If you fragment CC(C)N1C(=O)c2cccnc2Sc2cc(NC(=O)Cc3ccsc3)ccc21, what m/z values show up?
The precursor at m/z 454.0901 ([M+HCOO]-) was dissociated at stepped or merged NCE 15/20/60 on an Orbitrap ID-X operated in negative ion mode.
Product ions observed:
strong (>30%): 268.018 408.084
medium (5-30%): 41.998 122.990 241.031 250.097
weak (<5%): 207.043 284.085
